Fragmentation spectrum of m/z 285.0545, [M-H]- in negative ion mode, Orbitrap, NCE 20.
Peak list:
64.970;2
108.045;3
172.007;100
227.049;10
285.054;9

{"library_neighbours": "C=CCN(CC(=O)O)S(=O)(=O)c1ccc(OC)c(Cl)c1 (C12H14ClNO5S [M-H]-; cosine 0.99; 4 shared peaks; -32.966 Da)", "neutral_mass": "286.0623", "candidate_formulas": "C11H14N2O5S (-2.0 ppm), C13H15ClO5 (+3.4 ppm), C17H12F2S (-3.5 ppm), C11H11F5O3 (-3.7 ppm); 27 CHNOPSFCl formulas within 5 ppm", "formula": "C11H14N2O5S", "fragments": "227.049 C9H11N2O3S-, 172.007 C6H6NO3S-", "smiles": "C=CCN(CC(=O)O)S(=O)(=O)c1cncc(OC)c1"}
